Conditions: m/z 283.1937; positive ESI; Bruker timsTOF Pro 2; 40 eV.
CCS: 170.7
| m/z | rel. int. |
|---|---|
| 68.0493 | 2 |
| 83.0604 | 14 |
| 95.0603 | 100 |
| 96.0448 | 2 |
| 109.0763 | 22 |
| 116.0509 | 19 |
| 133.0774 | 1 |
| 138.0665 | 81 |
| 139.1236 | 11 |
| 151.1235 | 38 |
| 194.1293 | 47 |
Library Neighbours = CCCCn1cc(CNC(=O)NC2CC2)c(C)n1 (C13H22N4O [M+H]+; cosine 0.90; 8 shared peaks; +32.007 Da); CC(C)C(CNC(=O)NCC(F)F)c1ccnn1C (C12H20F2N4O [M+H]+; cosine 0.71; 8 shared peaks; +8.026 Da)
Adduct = [M+H]+
Formula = C14H23FN4O
Fragments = 194.1293 C10H16N3O+, 138.0665 C6H8N3O+, 95.0603 C5H7N2+
Smiles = CCCCn1cc(CNC(=O)N2CCC(F)C2)c(C)n1
